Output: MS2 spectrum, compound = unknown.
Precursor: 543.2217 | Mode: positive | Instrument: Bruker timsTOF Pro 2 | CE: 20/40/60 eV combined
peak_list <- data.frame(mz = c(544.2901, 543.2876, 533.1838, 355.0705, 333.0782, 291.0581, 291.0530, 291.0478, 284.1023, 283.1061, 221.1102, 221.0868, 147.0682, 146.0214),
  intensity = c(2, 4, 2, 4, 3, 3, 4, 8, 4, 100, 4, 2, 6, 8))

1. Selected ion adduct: [2M+Na]+
2. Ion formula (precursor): C28H32N4NaO6+
3. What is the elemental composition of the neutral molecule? C14H16N2O3
4. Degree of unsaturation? 8
5. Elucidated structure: O=C(O)C1CN(C(=O)c2ccccn2)CC1C1CC1
